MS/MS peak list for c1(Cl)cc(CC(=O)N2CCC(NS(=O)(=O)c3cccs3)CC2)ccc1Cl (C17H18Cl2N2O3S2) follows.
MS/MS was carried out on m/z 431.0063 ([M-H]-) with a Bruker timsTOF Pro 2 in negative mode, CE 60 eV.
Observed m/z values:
[63.9629, 6] [O2S-] [77.9656, 8] [NO2S-] [82.9959, 50] [C4H3S-] [96.9988, 18]
[146.9573, 4] [C4H3O2S2-] [161.9686, 36] [C4H4NO2S2-] [187.9841, 15] [C6H6NO2S2-] [245.0434, 100]
CCS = 203.2
